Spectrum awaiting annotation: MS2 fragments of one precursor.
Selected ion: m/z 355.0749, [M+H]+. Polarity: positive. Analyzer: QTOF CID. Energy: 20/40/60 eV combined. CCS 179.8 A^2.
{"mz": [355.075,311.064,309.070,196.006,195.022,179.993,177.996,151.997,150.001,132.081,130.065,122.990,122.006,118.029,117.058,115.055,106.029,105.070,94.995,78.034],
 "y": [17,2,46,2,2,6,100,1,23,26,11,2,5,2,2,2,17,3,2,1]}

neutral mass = 354.0674
precursor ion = C18H15N2O4S+
fragments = 309.070 C17H13N2O2S+; 177.996 C8H4NO2S+; 132.081 C9H10N+
neutral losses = CH2O2 (formic acid (or H2O + CO)) to 309.070
formula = C18H14N2O4S
rdbe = 13
groups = carboxylic acid, amide, benzene ring, furan, thiazole
smiles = O=C(O)C1Cc2ccccc2CN1C(=O)c1csc(-c2ccoc2)n1
